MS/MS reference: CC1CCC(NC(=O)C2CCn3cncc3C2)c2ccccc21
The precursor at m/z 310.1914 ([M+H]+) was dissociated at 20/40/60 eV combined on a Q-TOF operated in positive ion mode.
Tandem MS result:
- above 30% of base peak: 166.098	310.192
- 5-30%: 81.045	94.065	104.050	117.070	121.077	145.102	149.072
- below 5%: 77.039	91.055	119.061	130.078
